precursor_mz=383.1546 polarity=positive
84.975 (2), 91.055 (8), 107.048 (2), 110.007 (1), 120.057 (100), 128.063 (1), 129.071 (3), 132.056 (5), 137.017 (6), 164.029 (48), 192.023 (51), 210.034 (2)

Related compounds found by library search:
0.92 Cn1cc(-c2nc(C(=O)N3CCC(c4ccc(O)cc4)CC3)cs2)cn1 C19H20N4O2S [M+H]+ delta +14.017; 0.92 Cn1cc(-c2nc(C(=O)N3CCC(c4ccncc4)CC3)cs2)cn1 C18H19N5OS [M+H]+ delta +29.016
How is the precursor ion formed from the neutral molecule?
[M+H]+
Monoisotopic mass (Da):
382.1463
Candidate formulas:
C25H19FN2O (-2.1 ppm), C20H28ClO3P (+2.3 ppm), C20H22N4O2S (+2.6 ppm), C14H27N2O8P (-8.3 ppm), C21H25ClF2O2 (-9.9 ppm); 114 CHNOPSFCl formulas within 10 ppm
Which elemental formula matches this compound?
C20H22N4O2S
Fragment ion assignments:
192.023 C8H6N3OS+, 164.029 C7H6N3S+, 137.017 C6H5N2S+, 91.055 C7H7+
Interpret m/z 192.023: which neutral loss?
C12H17NO
Which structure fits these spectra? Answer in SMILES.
Cn1cc(-c2nc(C(=O)N3CCCC(CO)(c4ccccc4)C3)cs2)cn1
Which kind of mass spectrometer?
Bruker timsTOF Pro 2
CE:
60 eV
Collision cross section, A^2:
190.2
